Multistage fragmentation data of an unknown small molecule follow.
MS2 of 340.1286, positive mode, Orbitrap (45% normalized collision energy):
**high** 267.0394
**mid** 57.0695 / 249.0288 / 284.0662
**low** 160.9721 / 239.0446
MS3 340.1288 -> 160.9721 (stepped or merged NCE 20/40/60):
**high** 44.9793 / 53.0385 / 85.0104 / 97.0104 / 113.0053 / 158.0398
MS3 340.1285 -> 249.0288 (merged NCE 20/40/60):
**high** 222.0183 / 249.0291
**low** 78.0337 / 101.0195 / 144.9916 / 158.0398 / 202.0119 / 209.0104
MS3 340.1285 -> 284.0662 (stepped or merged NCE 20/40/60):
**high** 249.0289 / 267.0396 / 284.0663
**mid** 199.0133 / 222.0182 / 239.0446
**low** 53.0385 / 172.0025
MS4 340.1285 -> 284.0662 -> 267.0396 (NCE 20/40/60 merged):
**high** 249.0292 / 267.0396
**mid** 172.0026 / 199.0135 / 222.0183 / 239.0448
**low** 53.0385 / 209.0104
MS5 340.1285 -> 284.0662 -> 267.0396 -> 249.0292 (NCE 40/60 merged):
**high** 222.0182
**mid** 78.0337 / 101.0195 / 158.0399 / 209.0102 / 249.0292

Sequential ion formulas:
C16H20F2N3OS+ -(C4H13NO)-> C12H7F2N2S+
C16H20F2N3OS+ -(C4H8)-> C12H12F2N3OS+ -(H3N)-> C12H9F2N2OS+ -(H2O)-> C12H7F2N2S+
Adduct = [M+H]+
Formula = C16H19F2N3OS
Smiles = CC(C)(C)NC(=O)C1CCN(c2nc3c(F)cc(F)cc3s2)C1
